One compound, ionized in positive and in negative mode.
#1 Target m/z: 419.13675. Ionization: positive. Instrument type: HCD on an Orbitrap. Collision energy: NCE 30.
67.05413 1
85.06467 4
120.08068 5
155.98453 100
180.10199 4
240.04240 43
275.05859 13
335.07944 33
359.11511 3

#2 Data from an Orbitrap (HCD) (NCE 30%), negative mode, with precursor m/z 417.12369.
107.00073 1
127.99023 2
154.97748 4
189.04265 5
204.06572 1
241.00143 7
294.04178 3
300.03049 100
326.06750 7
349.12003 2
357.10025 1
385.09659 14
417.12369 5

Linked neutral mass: 418.1295 from 419.13675 as [M+H]+; 418.1310 from 417.12369 as [M-H]-
{"formula": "C21H23ClN2O5", "fragments": "from the [M+H]+ precursor, 335.07944 C16H16ClN2O4+, 275.05859 C14H12ClN2O2+, 240.04240 C11H11ClNO3+, 155.98453 C6H3ClNO2+, 120.08068 C8H10N+", "smiles": "COC(=O)C(Cc1ccccc1)NC(=O)c1cnc(OC2CCOCC2)c(Cl)c1"}
